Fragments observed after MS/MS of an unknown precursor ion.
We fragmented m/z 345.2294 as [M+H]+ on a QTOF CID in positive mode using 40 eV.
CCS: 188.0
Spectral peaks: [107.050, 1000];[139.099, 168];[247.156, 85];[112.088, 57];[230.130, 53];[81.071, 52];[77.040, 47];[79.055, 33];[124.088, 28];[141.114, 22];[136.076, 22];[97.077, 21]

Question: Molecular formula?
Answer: C19H28N4O2
Question: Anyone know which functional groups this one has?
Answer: phenol, alcohol, tertiary amine, benzene ring
Question: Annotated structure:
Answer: CC(C)c1nc(CN(Cc2cccc(O)c2)C2CCC(O)CC2)n[nH]1
